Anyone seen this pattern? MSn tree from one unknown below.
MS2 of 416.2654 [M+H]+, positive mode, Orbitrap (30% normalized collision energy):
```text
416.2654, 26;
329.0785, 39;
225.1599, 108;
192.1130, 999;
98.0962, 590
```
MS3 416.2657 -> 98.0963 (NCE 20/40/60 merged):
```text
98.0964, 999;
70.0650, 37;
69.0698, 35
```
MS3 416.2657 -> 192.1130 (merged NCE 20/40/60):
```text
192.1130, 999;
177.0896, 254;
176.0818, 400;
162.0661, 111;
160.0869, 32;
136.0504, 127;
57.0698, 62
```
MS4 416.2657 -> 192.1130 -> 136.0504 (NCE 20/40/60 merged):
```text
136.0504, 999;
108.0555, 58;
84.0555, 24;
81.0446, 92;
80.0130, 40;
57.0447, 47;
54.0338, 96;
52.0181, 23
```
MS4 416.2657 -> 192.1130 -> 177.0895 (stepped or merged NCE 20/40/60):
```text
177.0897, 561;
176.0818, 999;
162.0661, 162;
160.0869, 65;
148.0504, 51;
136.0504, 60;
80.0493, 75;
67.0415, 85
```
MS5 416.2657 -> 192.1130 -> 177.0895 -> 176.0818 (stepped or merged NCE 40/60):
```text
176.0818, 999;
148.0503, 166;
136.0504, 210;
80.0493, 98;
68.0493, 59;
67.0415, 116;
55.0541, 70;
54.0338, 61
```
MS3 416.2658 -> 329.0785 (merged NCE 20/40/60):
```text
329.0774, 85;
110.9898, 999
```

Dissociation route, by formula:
C22H34N5O3+ -(C16H22N4O3)-> C6H12N+
C22H34N5O3+ -(C12H20N2O2)-> C10H14N3O+ -(C4H8)-> C6H6N3O+
C22H34N5O3+ -(C12H20N2O2)-> C10H14N3O+ -(CH3)-> C9H11N3O+ -(H)-> C9H10N3O+
- Chemical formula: C22H33N5O3
- Tentative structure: CC(C)(C)c1cn2nc(OCC3CCN(C(=O)NC4CCOCC4)CC3)ccc2n1
